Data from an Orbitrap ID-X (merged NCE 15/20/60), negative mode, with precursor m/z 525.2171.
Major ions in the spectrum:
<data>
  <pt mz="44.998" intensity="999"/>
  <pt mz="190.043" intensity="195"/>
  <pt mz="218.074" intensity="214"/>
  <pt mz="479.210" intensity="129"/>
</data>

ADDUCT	[M+HCOO]-
FORMULA	C26H32N4O3S
FRAGMENTS	479.210 C26H31N4O3S-
NAME	1-{2-CYCLOBUTYL-5-METHYLTHIENO[3,4-D]PYRIMIDIN-4-YL}-N-[(3,5-DIMETHOXYPHENYL)METHYL]PIPERIDINE-4-CARBOXAMIDE
SMILES	COc1cc(CNC(=O)C2CCN(c3nc(C4CCC4)nc4csc(C)c34)CC2)cc(OC)c1
